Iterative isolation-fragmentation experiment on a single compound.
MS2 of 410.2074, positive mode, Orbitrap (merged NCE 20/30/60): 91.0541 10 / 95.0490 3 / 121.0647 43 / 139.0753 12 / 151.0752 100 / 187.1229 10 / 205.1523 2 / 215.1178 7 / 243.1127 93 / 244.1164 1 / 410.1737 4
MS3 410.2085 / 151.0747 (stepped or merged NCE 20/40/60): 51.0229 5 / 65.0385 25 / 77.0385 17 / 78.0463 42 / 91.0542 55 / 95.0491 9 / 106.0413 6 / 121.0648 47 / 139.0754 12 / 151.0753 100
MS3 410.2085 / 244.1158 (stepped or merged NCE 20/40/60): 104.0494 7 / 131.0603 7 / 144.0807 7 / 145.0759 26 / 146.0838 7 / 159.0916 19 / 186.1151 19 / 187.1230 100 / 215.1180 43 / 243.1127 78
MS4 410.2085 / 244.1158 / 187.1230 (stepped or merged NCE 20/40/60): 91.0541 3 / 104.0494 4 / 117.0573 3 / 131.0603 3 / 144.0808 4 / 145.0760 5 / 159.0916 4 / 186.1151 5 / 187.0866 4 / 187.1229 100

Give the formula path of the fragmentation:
C23H28N3O4+, minus C14H17N3O2 gives C9H11O2+
{"adduct": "[M+H]+", "formula": "C23H27N3O4", "smiles": "COc1ccc(CNC(=O)c2ccc3c(c2)N(C)C(=O)C2CCCCN32)c(OC)c1", "name": "N-[(2,4-DIMETHOXYPHENYL)METHYL]-5-METHYL-6-OXO-5H,6H,6AH,7H,8H,9H,10H-PYRIDO[1,2-A]QUINOXALINE-3-CARBOXAMIDE"}
